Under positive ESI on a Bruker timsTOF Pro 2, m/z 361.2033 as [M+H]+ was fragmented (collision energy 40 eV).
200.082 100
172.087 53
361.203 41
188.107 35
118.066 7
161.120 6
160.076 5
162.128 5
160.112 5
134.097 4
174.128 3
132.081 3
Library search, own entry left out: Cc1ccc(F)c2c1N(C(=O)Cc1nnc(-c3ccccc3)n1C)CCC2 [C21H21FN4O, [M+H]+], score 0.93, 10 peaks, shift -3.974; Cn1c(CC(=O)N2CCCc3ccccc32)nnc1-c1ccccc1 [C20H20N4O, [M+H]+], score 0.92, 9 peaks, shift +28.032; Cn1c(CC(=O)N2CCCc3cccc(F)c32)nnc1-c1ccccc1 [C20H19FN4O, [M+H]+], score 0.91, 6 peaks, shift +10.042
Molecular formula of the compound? C22H24N4O
Fragment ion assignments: 200.082 C11H10N3O+; 188.107 C12H14NO+; 172.087 C10H10N3+; 161.120 C11H15N+; 118.066 C8H8N+
Rings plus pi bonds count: 13
Annotation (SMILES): CCc1cccc2c1N(C(=O)Cc1nnc(-c3ccccc3)n1C)CCC2
